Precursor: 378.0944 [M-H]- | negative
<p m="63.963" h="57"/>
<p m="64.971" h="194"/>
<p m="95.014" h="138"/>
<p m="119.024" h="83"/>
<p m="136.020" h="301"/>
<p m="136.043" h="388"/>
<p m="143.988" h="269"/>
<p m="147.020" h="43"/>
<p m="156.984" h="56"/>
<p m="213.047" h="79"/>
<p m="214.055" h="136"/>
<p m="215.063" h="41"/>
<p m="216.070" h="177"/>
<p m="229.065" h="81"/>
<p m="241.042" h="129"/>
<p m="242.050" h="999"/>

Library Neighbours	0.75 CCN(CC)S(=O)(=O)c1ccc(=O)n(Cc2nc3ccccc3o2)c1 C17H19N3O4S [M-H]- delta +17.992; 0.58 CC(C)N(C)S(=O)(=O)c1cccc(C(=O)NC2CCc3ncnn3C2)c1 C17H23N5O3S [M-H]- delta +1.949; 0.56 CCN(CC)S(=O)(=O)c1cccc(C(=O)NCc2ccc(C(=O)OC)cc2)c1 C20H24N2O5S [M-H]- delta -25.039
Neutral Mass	379.1002
Candidate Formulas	C15H23FNO5PS (-0.5 ppm), C10H15F6N7S (+0.8 ppm), C17H18FN3O4S (+3.9 ppm), C10H19F2N3O10 (-5.7 ppm), C15H24Cl2N3O2P (+8.9 ppm); 134 CHNOPSFCl formulas within 10 ppm
Formula	C17H18FN3O4S
Fragments	241.042 C13H6FN2O2-, 214.055 C9H12NO3S-, 136.043 C4H10NO2S-, 136.020 C7H3FNO-, 64.971 HO2S-
Smiles	CCN(CC)S(=O)(=O)c1ccc(=O)n(Cc2nc3cc(F)ccc3o2)c1
Instrument	Bruker timsTOF Pro 2
Collision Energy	40 eV
Ccs	182.6
